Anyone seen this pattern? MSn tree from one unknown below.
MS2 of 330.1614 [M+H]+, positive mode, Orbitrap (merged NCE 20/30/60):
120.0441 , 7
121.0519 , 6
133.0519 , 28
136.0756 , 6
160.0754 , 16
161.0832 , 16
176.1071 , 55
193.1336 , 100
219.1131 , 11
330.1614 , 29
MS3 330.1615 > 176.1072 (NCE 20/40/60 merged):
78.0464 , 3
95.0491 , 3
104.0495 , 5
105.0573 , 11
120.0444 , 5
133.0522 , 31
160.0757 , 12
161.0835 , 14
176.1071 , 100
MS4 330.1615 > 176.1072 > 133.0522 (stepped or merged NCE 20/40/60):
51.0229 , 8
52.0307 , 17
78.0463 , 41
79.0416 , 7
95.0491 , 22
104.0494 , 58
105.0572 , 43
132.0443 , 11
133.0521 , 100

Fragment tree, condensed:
C18H21FN3O2+ -(C7H7FN2O)-> C11H14NO+ -(C3H7)-> C8H7NO+
{"formula": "C18H20FN3O2", "smiles": "COc1ccccc1N1CCC(NC(=O)Nc2cccc(F)c2)C1"}
